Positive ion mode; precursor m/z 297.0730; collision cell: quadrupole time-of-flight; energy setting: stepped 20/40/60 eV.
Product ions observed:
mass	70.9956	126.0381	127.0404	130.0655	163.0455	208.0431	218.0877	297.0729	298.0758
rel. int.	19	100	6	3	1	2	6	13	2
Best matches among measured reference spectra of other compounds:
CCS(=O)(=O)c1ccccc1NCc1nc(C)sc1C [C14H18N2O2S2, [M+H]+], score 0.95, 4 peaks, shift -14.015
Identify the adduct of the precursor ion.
[M+H]+
Elemental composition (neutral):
C13H16N2O2S2
Determine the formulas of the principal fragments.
218.0877 C12H14N2S+, 126.0381 C6H8NS+
Lost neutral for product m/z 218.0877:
CH3O2S
Rings/DBs:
7
Structure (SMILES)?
CCc1nc(CNc2ccccc2S(C)(=O)=O)cs1
